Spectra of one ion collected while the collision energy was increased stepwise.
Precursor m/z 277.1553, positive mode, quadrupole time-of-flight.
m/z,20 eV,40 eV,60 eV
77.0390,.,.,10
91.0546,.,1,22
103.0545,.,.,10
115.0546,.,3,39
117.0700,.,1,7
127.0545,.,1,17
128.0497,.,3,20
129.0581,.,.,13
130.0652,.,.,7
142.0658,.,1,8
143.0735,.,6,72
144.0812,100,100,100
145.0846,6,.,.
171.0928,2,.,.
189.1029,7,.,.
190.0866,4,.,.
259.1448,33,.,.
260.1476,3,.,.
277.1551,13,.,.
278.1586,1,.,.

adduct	[M+H]+
fragments	259.1448 C15H19N2O2+; 144.0812 C10H10N+; 143.0735 C10H9N+; 129.0581 C9H7N+; 128.0497 C9H6N+; 127.0545 C10H7+; 115.0546 C9H7+
formula	C15H20N2O3
smiles	Cc1cn(CC(=O)NC(C)(CO)CO)c2ccccc12
